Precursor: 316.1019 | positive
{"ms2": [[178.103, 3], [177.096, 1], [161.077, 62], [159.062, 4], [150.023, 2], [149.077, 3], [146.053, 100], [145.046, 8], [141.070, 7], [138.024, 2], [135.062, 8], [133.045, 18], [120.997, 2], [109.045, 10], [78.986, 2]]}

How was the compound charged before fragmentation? [M+H]+
Formulas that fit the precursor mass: C14H18FNO4S (+1.8 ppm), C9H22ClN5OS2 (-2.6 ppm), C13H21Cl2F2NO (-7.0 ppm), C10H11F6N5 (+8.8 ppm), C11H20Cl2FN3O2 (+9.4 ppm); 47 CHNOPSFCl formulas within 10 ppm
Which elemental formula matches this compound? C14H18FNO4S
Precursor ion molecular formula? C14H19FNO4S+
Proposed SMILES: N(CC1CCOC1c1ccc(F)cc1)C(=O)CS(C)(=O)=O
What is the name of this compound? N-{[(2R,3S)-2-(4-fluorophenyl)oxolan-3-yl]methyl}-2-methanesulfonylacetamide
Instrument: Bruker timsTOF Pro 2
Energy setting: 40 eV
CCS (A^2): 172.3
